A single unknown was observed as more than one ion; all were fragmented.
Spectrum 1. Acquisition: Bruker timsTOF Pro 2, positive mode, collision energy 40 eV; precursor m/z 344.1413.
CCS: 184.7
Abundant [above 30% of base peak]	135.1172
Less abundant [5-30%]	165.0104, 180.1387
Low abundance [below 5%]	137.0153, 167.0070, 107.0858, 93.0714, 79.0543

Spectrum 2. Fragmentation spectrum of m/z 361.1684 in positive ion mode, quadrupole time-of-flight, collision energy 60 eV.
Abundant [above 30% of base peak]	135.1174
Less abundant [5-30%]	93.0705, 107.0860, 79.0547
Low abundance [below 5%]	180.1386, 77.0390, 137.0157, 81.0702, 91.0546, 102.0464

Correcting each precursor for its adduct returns 360.1606 from 344.1413 as [M+H-NH3]+; 360.1611 from 361.1684 as [M+H]+.
Candidate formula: C20H25ClN2O2
What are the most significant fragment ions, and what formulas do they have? from the [M+H-NH3]+ precursor, 180.1387 C11H18NO+, 165.0104 C9H6ClO+, 137.0153 C8H6Cl+, 135.1172 C10H15+
Enter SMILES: C(=O)(NC(CC(N)=O)c1cccc(Cl)c1)C12CC3CC(CC(C3)C1)C2
